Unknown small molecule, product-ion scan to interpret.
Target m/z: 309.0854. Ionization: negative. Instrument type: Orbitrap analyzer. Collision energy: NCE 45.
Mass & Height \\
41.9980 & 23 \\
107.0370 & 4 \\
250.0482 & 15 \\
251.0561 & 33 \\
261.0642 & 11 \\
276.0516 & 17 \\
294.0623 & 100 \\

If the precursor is [M-H]-, then M = 309.0854 + 1.0073 = 310.0927 Da.
Of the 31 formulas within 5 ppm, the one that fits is C15H13F3N2O2 (-0.8 ppm, RDBE 9).
Assigned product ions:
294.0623 C14H9F3N2O2-, loss of a methyl radical (CH3)
276.0516 C14H7F3N2O-, loss of CH5O
261.0642 C14H8F3N2-, loss of CH4O2
251.0561 C13H8F3NO-, loss of C2H4NO
250.0482 C13H7F3NO-, loss of C2H5NO
107.0370 C6H5NO-, loss of C9H7F3NO
41.9980 CNO-, loss of C14H12F3NO; cyanate
Fragment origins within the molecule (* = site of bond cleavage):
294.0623 *Oc1ccc(Nc2cccc(C(F)(F)F)c2)c(C(N)=O)c1
251.0561 *Oc1ccc(Nc2cccc(C(F)(F)F)c2)c(*)c1
250.0482 *Oc1ccc(Nc2cccc(C(F)(F)F)c2)c(*)c1
Verdict: COc1ccc(Nc2cccc(C(F)(F)F)c2)c(C(N)=O)c1 (formula C15H13F3N2O2).
